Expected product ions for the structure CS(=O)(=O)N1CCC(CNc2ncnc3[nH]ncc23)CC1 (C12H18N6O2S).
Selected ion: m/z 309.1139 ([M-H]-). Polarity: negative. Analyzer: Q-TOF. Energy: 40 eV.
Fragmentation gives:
tall: [134.047	231.137]
medium: [133.039	146.047	147.055]
short: [78.975	93.997	107.037	117.021	135.088	186.078]
